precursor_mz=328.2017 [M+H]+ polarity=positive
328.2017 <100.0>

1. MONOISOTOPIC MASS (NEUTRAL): 327.1947
2. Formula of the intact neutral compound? C19H25N3O2
3. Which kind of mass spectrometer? Orbitrap ID-X
4. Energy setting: 15% (normalized)
